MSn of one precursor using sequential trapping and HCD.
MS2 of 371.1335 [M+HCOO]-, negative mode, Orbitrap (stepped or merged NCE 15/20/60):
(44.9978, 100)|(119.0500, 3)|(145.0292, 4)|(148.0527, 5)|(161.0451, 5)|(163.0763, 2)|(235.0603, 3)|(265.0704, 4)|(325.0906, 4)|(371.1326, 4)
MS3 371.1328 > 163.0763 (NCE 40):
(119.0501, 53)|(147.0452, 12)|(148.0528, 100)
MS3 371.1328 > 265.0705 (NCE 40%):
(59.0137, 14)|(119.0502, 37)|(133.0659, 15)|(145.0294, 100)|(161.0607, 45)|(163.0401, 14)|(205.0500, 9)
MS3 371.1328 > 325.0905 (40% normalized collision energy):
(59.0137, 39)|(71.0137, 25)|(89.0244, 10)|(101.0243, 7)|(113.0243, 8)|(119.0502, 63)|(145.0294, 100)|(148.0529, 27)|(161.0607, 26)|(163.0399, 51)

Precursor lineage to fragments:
C17H23O9- -(C7H12O7)-> C10H11O2-
C17H23O9- -(C4H10O3)-> C13H13O6-
C17H23O9- -(C2H6O)-> C15H17O8-
Formula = C16H22O7
Class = Carbohydrates and carbohydrate conjugates
Name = Eugenyl glucoside
Smiles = C=CCc1ccc(OC2OC(CO)C(O)C(O)C2O)c(OC)c1
